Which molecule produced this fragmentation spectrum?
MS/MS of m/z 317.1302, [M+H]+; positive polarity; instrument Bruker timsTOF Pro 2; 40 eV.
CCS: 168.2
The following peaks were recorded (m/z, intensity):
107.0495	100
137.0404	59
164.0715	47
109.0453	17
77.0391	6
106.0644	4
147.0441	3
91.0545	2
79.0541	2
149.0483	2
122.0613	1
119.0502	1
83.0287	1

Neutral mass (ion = [M+H]+): 317.1302 - 1.0073 = 316.1229 Da.
Elemental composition C17H17FN2O3 (+1.9 ppm, RDBE 10), picked from 52 formulas within 10 ppm.
The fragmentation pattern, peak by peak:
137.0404 C8H6FO+, loss of C9H12N2O2
109.0453 C7H6F+, loss of C10H12N2O3; fluorobenzyl
107.0495 C7H7O+, loss of C10H11FN2O2
106.0644 C7H8N+, loss of C10H10FNO3
77.0391 C6H5+, loss of C11H13FN2O3; phenyl
Possible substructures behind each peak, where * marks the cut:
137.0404 *C(=O)c1ccc(F)c(C)c1
109.0453 *c1ccc(F)c(C)c1
106.0644 *NCc1cccc(*)c1
77.0391 *c1cccc(*)c1
Assigned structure Cc1cc(C(=O)NCc2cccc(OCC(N)=O)c2)ccc1F; molecular formula C17H17FN2O3.
